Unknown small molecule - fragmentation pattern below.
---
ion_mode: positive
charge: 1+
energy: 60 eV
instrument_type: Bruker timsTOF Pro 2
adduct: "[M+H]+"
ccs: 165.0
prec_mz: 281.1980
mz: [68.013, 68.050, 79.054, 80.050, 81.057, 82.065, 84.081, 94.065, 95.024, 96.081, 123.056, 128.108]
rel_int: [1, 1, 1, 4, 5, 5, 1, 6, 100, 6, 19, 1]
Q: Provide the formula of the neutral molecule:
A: C14H24N4O2
Q: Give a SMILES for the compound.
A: CCn1cc(C(=O)N(C)CC2CC(OC)CN2C)cn1
